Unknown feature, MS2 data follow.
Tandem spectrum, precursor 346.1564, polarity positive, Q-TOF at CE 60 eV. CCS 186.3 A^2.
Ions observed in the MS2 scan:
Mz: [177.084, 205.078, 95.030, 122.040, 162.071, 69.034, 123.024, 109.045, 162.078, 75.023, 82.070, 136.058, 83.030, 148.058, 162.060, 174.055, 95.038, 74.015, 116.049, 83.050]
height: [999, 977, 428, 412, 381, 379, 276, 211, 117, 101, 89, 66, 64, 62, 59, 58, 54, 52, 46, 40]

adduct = [M+H]+
precursor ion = C18H21FN3O3+
fragments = 205.078 C11H10FN2O+; 177.084 C10H10FN2+; 162.060 C9H7FN2+; 116.049 C8H6N+; 109.045 C7H6F+; 95.030 C6H4F+; 75.023 C6H3+; 69.034 C4H5O+
diagnostic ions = 109.045 = fluorobenzyl
formula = C18H20FN3O3
rdbe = 10
groups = amide, benzene ring, aryl fluoride
smiles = CC1(c2nnc(-c3cccc(F)c3)o2)CN(C(=O)CC2CCOC2)C1
